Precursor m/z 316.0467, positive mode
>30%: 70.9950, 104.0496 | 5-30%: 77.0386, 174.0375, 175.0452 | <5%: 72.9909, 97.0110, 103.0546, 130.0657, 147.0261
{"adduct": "[M+H]+", "neutral_mass": "315.0388", "formula": "C16H13NO2S2", "fragments": "175.0452 C10H9NS+; 174.0375 C10H8NS+; 77.0386 C6H5+", "diagnostic_ions": "77.0386 = phenyl", "groups": "sulfone, benzene ring, thiazole", "smiles": "c1cccc(S(=O)(=O)Cc2csc(-c3ccccc3)n2)c1", "instrument": "Bruker timsTOF Pro 2", "collision_energy": "60 eV", "ccs": "169.7"}
